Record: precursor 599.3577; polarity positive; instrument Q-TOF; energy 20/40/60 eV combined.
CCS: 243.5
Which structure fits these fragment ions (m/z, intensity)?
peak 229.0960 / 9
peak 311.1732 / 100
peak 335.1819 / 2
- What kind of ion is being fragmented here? [2M+Na]+
- Determine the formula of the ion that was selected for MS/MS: C34H48N4NaO4+
- Provide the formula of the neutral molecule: C17H24N2O2
- Inferred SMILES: c1ccc(C(=O)N2CCC(N)C2)c(OC2CCCCC2)c1
- What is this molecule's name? (3R)-1-[2-(cyclohexyloxy)benzoyl]pyrrolidin-3-amine
